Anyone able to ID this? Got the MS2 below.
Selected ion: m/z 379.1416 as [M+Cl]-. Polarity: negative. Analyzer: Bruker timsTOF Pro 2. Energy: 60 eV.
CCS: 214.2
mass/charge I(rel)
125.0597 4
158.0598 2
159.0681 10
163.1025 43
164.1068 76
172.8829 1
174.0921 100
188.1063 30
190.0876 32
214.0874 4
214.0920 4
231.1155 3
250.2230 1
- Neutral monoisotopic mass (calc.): 344.1736
- Elemental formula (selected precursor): C19H24ClN2O4-
- Assign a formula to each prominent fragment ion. 190.0876 C11H12NO2-, 174.0921 C11H12NO-, 164.1068 C10H14NO-
- Calculated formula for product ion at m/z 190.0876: C11H12NO2-
- Name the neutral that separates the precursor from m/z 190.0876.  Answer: C8H12ClNO2
- What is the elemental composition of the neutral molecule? C19H24N2O4
- How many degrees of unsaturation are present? 9
- Which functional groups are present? amide, phenol, benzene ring
- Which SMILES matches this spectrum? CC(C)(C)c1cccc(NC(=O)c2coc(C3CCOCC3)n2)c1O
